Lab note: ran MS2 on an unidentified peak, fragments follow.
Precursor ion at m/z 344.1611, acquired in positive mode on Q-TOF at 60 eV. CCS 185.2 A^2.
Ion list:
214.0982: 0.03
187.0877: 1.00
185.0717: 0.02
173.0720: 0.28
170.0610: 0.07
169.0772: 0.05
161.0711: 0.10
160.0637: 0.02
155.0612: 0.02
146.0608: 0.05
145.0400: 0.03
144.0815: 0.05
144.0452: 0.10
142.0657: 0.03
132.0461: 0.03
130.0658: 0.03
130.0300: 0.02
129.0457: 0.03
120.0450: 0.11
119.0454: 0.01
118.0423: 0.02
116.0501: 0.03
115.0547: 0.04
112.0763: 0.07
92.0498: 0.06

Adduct [M+H]+ -> M = 344.1611 - 1.0073 = 343.1538 Da
50 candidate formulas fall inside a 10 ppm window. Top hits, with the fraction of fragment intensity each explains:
C11H21N9O2S -0.2 ppm, 85%
C18H21N3O4 +1.8 ppm, 93%
C12H22N7O3P +4.8 ppm, 91%
C16H18FN7O -5.4 ppm, 93%
C11H18FN9O3 +6.3 ppm, 88%
Tie-break: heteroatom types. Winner C18H21N3O4 (+1.8 ppm, RDBE 10); runner-up C16H18FN7O needs more element kinds.
MS2 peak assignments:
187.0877 C11H11N2O+, loss of C7H11NO3
173.0720 C10H9N2O+, loss of C8H13NO3
170.0610 C11H8NO+, loss of C7H14N2O3
161.0711 C9H9N2O+, loss of C9H13NO3
144.0452 C9H6NO+, loss of C9H16N2O3
120.0450 C7H6NO+, loss of C11H16N2O3
112.0763 C6H10NO+, loss of C12H12N2O3
Output: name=(1S,3R)-3-[4-(4-oxo-3,4-dihydroquinazolin-2-yl)butanamido]cyclopentane-1-carboxylic acid; formula=C18H21N3O4; smiles=O=C(CCCc1nc2ccccc2c(=O)[nH]1)NC1CCC(C(=O)O)C1
